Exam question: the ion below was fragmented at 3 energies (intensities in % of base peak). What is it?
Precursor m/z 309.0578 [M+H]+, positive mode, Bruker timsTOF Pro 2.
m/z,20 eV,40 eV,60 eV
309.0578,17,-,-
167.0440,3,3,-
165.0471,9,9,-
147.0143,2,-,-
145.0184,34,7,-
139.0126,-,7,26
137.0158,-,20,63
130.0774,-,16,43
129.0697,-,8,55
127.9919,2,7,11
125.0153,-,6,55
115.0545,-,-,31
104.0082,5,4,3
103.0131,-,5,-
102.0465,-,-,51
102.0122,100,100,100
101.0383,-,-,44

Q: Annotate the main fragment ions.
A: 145.0184 C3H5N4OS+, 137.0158 C8H6Cl+, 130.0774 C10H10+, 129.0697 C10H9+, 127.9919 C3H2N3OS+, 125.0153 C7H6Cl+, 115.0545 C9H7+, 102.0465 C8H6+
Q: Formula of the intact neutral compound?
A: C13H13ClN4OS
Q: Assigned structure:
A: c1nnsc1NC(=O)NC1(c2ccc(Cl)cc2)CCC1
